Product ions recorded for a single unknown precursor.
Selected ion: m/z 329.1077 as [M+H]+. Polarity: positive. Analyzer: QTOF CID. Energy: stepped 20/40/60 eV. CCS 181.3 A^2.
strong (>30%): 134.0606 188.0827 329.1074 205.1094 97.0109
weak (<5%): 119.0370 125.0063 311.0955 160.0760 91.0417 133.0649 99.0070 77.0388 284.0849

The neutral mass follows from [M+H]+ as 329.1077 - 1.0073 = 328.1004 Da.
formula_candidates=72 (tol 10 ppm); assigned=C16H16N4O2S; error=+3.1 ppm; rdbe=11
Product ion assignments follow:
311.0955 C16H15N4OS+, loss of water (H2O)
205.1094 C10H13N4O+, loss of C6H4OS
188.0827 C10H10N3O+, loss of C6H7NOS
125.0063 C6H5OS+, loss of C10H12N4O
97.0109 C5H5S+, loss of C11H12N4O2
Give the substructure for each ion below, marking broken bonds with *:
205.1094 *NCc1n[nH]c(-c2ccc(OC)cc2)n1
188.0827 *Cc1n[nH]c(-c2ccc(OC)cc2)n1
125.0063 *C(=O)Cc1cccs1
97.0109 *Cc1cccs1
Result: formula C16H16N4O2S, SMILES COc1ccc(-c2nc(CNC(=O)Cc3cccs3)n[nH]2)cc1
